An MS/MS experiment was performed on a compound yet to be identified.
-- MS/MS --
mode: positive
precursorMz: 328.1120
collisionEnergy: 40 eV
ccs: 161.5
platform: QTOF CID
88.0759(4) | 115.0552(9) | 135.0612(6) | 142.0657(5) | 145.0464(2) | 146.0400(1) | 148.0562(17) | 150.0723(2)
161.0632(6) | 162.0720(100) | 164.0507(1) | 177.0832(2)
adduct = [M+H]+
formula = C14H18FN3O3S
smiles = O=S(=O)(NCCc1c[nH]c2cc(F)ccc12)N1CCOCC1
